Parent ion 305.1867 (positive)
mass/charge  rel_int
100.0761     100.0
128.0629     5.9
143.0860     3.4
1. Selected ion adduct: [M+H]+
2. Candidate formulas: C17H24N2O3 (+2.4 ppm), C15H29O4P (-3.0 ppm), C17H27ClF2 (+8.2 ppm), C14H28N2O3S (-8.7 ppm); 15 CHNOPSFCl formulas within 10 ppm
3. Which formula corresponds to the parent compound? C17H24N2O3
4. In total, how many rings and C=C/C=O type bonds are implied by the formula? 7
5. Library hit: 2-(morpholin-4-yl)-N-{[(2S,3R)-2-phenyloxolan-3-yl]methyl}acetamide
6. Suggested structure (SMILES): C1(CNC(=O)CN2CCOCC2)CCOC1c1ccccc1
7. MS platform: Bruker timsTOF Pro 2
8. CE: 40 eV
9. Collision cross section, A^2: 171.2
